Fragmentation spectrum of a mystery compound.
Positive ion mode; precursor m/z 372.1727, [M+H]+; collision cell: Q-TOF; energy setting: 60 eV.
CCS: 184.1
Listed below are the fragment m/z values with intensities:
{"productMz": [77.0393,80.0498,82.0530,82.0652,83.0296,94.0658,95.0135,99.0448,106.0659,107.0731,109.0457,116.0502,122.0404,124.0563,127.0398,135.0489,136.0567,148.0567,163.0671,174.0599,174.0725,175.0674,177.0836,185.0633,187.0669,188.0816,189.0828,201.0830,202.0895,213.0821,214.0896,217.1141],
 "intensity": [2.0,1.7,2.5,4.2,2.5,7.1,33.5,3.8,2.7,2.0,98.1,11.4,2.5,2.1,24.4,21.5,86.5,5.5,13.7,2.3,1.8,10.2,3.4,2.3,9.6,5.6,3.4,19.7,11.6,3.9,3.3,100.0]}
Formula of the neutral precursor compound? C20H22FN3O3. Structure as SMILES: COC(=O)C1(C(=O)N2CC(C)(C)C2c2nccn2-c2ccc(F)cc2)CC1.
